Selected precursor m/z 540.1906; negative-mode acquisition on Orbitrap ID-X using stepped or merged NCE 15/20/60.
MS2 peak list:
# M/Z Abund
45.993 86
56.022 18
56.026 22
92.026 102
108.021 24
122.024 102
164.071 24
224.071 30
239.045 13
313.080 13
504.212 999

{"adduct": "[M+Cl]-", "formula": "C28H31N3O6", "fragments": "504.212 C28H30N3O6-; 122.024 C6H4NO2-; 45.993 NO2-"}
